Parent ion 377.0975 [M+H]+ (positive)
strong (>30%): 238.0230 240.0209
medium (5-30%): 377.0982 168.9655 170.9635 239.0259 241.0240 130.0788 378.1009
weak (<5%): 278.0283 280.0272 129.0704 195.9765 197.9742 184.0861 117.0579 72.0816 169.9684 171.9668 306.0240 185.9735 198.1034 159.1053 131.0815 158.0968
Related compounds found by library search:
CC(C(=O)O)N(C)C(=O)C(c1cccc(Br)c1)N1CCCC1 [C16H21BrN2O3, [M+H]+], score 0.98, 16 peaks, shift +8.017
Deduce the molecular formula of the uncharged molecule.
C17H21BrN4O
Fragment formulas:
278.0283 C12H13BrN3+, 238.0230 C11H13BrN+, 168.9655 C7H6Br+
Canonical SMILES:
c1ccc(C(C(=O)Nc2cc(C)nn2C)N2CCCC2)cc1Br
Identified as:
2-(3-bromophenyl)-N-(1,3-dimethyl-1H-pyrazol-5-yl)-2-(pyrrolidin-1-yl)acetamide
MS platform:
Bruker timsTOF Pro 2
Which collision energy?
20/40/60 eV combined
CCS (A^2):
179.1
